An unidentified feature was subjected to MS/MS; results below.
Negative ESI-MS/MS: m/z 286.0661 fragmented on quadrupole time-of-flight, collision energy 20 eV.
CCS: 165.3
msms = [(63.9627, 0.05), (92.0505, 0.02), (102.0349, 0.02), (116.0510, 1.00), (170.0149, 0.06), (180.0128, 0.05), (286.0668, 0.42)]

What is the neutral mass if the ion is [M-H]-? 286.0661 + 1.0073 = 287.0734 Da.
Elemental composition C14H13N3O2S (+1.8 ppm, RDBE 10), picked from 40 formulas within 10 ppm.
What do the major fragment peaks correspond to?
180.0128 C8H6NO2S-, loss of C6H6N2
170.0149 C6H6N2O2S-, loss of C8H6N
116.0510 C8H6N-, loss of C6H6N2O2S
63.9627 O2S-, loss of C14H12N3
Bond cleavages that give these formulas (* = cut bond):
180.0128 *S(=O)(=O)Cc1ccc(C#N)cc1
170.0149 *S(=O)(=O)NCc1cccnc1
116.0510 *Cc1ccc(C#N)cc1
These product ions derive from C(c1ccc(C#N)cc1)S(=O)(=O)NCc1cccnc1, molecular formula C14H13N3O2S.
